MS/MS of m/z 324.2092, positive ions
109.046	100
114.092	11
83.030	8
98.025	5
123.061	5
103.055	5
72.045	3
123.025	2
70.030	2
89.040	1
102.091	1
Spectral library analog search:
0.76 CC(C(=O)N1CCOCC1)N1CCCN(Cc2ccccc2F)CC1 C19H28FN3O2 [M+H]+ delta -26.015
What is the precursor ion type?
[M+H]+
Neutral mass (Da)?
323.2009
Molecular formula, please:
C17H26FN3O2
What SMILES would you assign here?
C(C)(C)NC(=O)CCNC(=O)NCC(C)(C)c1ccccc1F
Which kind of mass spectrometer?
Bruker timsTOF Pro 2
Collision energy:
60 eV
Collision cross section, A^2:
180.2
